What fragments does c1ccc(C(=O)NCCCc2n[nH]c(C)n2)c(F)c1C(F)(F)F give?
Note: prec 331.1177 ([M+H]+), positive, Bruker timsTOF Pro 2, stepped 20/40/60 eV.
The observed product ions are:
m/z 96.0558,0.11 (C4H6N3+); 124.0874,0.81 (C6H10N3+); 163.0173,0.41; 191.0122,0.71 (C8H3F4O+); 331.1186,1.00 (C14H15F4N4O+).
Collision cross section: 174.5
